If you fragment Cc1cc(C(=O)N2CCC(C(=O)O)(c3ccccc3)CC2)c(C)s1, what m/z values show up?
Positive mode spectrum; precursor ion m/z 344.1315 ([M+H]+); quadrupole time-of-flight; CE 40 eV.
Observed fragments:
TALL, > 30 % at m/z 139.0217 [C7H7OS+].
MEDIUM, 5–30 % at m/z 111.0269 [C6H7S+], 141.0184.
